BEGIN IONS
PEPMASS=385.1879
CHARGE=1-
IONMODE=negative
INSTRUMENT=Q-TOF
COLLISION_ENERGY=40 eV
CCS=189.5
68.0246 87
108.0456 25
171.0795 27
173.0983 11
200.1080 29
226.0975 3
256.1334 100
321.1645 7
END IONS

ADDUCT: [M+HCOO]-
FORMULA: C19H24N4O2
FRAGMENTS: 256.1334 C16H18NO2-, 200.1080 C13H14NO-, 173.0983 C12H13O-, 108.0456 C6H6NO-, 68.0246 C2H2N3-
RDBE: 10
SMILES: O=C(N1CCC(O)(Cn2ccnn2)C1)C1(Cc2ccccc2)CCC1
